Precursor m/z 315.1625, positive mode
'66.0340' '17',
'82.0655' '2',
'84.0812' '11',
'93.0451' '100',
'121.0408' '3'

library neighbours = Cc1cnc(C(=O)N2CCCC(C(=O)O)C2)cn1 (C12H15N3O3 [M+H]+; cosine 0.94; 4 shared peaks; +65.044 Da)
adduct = [M+H]+
formula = C17H19FN4O
groups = amide, aniline nitrogen, benzene ring, piperidine, aryl fluoride
smiles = c1(C)cnc(C(=O)N2CCC(Nc3ccc(F)cc3)CC2)cn1
instrument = Bruker timsTOF Pro 2
collision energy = 60 eV
ccs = 175.5
